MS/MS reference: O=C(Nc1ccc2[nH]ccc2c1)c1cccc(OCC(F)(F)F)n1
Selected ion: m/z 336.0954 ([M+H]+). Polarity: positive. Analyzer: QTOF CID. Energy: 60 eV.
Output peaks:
93.0214 100 C5H3NO+
116.0500 59 C8H6N+
89.0393 34
176.0326 14 C7H5F3NO+
132.0686 8 C8H8N2+
128.0310 3 C6H4F2N+
65.0271 3
131.0616 2
